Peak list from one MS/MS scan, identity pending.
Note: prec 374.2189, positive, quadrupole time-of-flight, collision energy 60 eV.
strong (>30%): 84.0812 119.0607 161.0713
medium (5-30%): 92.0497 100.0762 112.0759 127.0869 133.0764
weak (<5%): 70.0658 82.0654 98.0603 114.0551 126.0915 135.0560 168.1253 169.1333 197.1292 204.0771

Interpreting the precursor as [M+H]+ gives M = 374.2189 - 1.0073, i.e. 373.2116 Da.
42 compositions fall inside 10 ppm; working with C19H27N5O3 (+0.6 ppm; RDBE 9).
Explaining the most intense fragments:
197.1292 C10H17N2O2+, loss of C9H11N3O
161.0713 C9H9N2O+, loss of C10H19N3O2
133.0764 C8H9N2+, loss of C11H19N3O3
127.0869 C6H11N2O+, loss of C13H17N3O2
119.0607 C7H7N2+, loss of C12H21N3O3
112.0759 C6H10NO+, loss of C13H18N4O2
100.0762 C5H10NO+, loss of C14H18N4O2; methylene-morpholinium
92.0497 C6H6N+, loss of C13H22N4O3
84.0812 C5H10N+, loss of C14H18N4O3
Assign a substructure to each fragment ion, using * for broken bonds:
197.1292 *C(=O)N1CCCC1CN1CCOCC1
161.0713 *CCn1c(=O)[nH]c2ccccc21
100.0762 *CN1CCOCC1
84.0812 *CC1CCCN1*
Formula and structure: C19H27N5O3; O=C(NCCn1c(=O)[nH]c2ccccc21)N1CCCC1CN1CCOCC1
